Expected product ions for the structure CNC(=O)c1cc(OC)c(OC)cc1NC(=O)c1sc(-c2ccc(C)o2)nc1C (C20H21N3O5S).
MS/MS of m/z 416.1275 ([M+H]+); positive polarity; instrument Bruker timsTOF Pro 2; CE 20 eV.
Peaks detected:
- 30-100%: 206.028 [C10H8NO2S+] 385.086 [C19H17N2O5S+]
- 5-30%: 387.085 416.129 [C20H22N3O5S+]
- 0-5%: 208.024 237.088 [C11H13N2O4+]
CCS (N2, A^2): 206.7
